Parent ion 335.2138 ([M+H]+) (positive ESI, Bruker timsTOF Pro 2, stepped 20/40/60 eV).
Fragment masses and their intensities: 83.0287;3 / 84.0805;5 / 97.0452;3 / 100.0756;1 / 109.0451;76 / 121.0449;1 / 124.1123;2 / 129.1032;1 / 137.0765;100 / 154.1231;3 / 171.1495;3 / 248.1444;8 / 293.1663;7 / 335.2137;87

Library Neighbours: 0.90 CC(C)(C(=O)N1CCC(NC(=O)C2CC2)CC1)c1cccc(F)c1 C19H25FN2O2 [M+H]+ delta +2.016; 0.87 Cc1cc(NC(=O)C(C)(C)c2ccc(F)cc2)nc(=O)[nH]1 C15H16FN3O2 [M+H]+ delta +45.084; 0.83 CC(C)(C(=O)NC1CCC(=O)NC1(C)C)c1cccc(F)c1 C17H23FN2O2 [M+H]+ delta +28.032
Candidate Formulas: C19H27FN2O2 (+2.6 ppm), C12H24F2N8O (+7.2 ppm), C16H31FN2O2S (-7.5 ppm), C17H26F4N2 (+9.9 ppm); 22 CHNOPSFCl formulas within 10 ppm
Formula: C19H27FN2O2
Groups: amide, tertiary amine, benzene ring, morpholine, pyrrolidine, aryl fluoride
Smiles: CC1CN(C(=O)C(C)(C)c2ccc(F)cc2)CC1N1CCOCC1
